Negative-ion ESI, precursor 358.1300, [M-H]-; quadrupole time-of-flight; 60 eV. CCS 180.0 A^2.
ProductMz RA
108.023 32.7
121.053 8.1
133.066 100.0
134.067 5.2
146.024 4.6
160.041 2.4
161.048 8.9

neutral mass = 359.1369
formula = C19H21NO6
fragments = 146.024 C8H4NO2-, 133.066 C9H9O-, 108.023 C6H4O2-
smiles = COc1ccc(OC(C)C(=O)Nc2ccc(OCC(=O)O)cc2C)cc1
